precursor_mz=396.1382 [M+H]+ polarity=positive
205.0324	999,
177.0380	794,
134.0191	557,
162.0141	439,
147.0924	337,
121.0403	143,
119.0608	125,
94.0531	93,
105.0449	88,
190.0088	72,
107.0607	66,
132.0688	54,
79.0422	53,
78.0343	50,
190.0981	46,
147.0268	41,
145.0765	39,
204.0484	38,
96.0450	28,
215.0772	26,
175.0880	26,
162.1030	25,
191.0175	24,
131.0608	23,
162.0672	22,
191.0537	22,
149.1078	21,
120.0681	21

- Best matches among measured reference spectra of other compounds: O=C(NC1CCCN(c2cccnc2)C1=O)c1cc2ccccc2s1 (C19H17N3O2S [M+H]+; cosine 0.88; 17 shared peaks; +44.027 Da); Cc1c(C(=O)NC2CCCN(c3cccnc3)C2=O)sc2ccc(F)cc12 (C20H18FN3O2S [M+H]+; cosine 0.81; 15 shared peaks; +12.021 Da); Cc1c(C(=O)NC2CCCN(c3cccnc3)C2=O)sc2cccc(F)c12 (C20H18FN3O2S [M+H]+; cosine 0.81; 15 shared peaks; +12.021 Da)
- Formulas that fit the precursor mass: C16H24F3N3OS2 (-0.9 ppm), C21H21N3O3S (+1.4 ppm), C20H24Cl2FN3 (-5.6 ppm), C26H21NOS (-8.8 ppm); 138 CHNOPSFCl formulas within 10 ppm
- Assigned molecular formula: C21H21N3O3S
- Parent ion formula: C21H22N3O3S+
- Best-matching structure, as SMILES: c1(OC)ccc2sc(C(=O)NC3CCCN(c4cccnc4)C3=O)c(C)c2c1
- Instrument: Bruker timsTOF Pro 2
- Collision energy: 60 eV
- Collision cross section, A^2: 203.0
